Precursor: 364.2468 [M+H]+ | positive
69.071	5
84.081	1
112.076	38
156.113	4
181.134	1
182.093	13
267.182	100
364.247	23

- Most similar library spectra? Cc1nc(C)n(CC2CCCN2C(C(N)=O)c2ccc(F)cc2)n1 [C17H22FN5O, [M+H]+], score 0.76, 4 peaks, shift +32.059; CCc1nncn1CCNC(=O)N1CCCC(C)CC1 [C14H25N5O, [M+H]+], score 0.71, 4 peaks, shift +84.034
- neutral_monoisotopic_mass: 363.2383
- Formula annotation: C17H29N7O2
- Interpreted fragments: 267.182 C13H23N4O2+; 182.093 C8H12N3O2+; 156.113 C7H14N3O+; 112.076 C6H10NO+; 69.071 C5H9+
- Structure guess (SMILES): CCc1nncn1CCNC(=O)N1CCN(C(=O)N2CCCCC2)CC1
- Name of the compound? N-[2-(3-ethyl-4H-1,2,4-triazol-4-yl)ethyl]-4-(piperidine-1-carbonyl)piperazine-1-carboxamide
- MS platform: Bruker timsTOF Pro 2
- Which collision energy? stepped 20/40/60 eV
